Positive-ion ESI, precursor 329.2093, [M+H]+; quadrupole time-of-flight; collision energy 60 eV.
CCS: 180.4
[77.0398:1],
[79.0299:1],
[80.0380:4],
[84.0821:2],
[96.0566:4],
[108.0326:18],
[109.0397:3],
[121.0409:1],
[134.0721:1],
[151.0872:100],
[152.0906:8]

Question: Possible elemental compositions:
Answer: C14H25FN6O2 (-0.8 ppm), C15H29N4O2P (-2.4 ppm), C17H24N6O (+2.6 ppm), C11H26F2N6O3 (-4.3 ppm), C19H33ClS (+8.8 ppm); 25 CHNOPSFCl formulas within 10 ppm
Question: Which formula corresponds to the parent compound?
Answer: C17H24N6O
Question: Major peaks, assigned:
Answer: 151.0872 C8H11N2O+; 96.0566 C4H6N3+; 80.0380 C4H4N2+
Question: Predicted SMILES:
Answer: CC(C)Cc1cc(C(=O)N2CCC(Nc3cccnn3)CC2)[nH]n1
